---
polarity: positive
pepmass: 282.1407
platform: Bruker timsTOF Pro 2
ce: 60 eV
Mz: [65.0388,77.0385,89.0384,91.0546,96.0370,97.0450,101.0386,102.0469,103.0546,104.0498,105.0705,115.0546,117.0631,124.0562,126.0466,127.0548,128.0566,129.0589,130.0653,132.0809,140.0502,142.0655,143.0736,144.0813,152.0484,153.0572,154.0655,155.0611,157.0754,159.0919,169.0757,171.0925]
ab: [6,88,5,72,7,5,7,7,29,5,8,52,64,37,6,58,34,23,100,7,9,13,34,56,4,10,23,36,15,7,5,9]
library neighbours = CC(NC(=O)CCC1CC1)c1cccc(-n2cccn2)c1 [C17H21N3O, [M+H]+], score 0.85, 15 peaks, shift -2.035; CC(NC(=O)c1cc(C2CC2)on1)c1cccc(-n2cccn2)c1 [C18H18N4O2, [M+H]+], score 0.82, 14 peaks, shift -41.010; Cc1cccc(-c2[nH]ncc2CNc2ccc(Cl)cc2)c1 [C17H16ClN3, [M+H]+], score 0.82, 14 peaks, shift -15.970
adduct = [M+H]+
neutral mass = 281.1328
candidate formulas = C8H19N5O6 (-0.4 ppm), C17H16FN3 (+2.1 ppm), C10H24N3O2PS (+2.6 ppm), C9H17F6N3 (+2.7 ppm), C9H20FN5O2S (+4.4 ppm); 19 CHNOPSFCl formulas within 10 ppm
formula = C17H16FN3
rdbe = 11
smiles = Cc1ccc(-c2n[nH]cc2CNc2ccccc2F)cc1
